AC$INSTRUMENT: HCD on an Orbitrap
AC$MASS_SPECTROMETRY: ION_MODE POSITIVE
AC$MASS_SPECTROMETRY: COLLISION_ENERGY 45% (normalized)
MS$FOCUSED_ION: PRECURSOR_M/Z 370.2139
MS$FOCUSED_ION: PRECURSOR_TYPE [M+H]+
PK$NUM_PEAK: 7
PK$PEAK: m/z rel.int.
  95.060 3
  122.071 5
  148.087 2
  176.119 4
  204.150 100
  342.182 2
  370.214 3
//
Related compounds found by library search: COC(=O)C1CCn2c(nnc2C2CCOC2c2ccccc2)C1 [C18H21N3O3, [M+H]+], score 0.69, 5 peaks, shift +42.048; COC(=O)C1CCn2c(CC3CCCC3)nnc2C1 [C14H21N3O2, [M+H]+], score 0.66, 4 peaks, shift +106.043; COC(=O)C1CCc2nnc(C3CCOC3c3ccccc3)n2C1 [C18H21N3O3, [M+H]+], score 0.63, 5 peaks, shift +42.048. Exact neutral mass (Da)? 369.2052. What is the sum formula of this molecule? C21H27N3O3. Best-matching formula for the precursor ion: C21H28N3O3+. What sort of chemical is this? Benzoic acids and derivatives. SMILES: CCOC(=O)c1ccc(OCCC2CCN(c3ccc(C)nn3)CC2)cc1. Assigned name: Pirodavir.
